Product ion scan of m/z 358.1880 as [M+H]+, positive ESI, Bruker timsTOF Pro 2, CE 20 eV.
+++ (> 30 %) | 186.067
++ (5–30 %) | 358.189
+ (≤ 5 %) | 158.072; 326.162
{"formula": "C18H23N5O3", "smiles": "COCCN1CCCN(C(=O)c2ccc(-c3ncn(C)n3)cc2)CC1=O"}
